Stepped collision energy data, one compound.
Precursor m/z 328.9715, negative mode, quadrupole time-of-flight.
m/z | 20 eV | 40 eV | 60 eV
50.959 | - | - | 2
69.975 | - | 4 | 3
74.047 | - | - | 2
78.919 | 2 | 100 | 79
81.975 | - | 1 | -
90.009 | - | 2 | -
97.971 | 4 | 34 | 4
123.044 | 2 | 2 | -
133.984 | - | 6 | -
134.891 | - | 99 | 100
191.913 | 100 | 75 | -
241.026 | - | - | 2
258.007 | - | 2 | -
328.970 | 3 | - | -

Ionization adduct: [M-H]-. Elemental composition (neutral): C10H11BrN4O2S. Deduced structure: COc1nsc(CNc2nnc(C3CC3)o2)c1Br.
